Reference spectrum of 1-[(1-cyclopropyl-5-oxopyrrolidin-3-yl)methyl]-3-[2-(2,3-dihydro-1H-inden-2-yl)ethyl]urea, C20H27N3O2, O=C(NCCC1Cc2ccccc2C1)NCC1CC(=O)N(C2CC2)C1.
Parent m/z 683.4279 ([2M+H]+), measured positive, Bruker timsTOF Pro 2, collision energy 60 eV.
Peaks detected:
│ peak_mz │ RA │
│ 72.081 │ 100 │
│ 98.060 │ 4 │
│ 145.102 │ 21 │
│ 155.119 │ 97 │
│ 162.129 │ 6 │
│ 181.098 │ 12 │
CCS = 256.0
